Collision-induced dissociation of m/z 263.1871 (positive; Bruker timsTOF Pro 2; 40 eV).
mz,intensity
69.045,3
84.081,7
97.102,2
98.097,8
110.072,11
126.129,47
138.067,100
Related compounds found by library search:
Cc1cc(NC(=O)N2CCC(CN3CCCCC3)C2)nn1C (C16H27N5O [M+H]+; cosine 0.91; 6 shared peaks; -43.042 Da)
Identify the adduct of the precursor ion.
[M+H]+
Which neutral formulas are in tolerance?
C14H22N4O (+1.8 ppm), C13H27ClN2O (-5.2 ppm), C13H26O5 (+6.9 ppm); 7 CHNOPSFCl formulas within 10 ppm
Q: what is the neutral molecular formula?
C14H22N4O
What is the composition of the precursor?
C14H23N4O+
Product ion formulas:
138.067 C6H8N3O+; 126.129 C8H16N+; 110.072 C5H8N3+; 98.097 C6H12N+; 84.081 C5H10N+
Report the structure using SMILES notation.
Cc1cc(NC(=O)N2CCC3(CCC3)CC2)nn1C
Name:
N-(1,5-dimethyl-1H-pyrazol-3-yl)-7-azaspiro[3.5]nonane-7-carboxamide
